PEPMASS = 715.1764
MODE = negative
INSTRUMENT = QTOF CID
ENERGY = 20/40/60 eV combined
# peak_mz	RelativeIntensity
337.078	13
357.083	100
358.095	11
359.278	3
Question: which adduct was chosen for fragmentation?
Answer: [2M-H]-
Question: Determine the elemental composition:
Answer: C14H16F2N4O3S
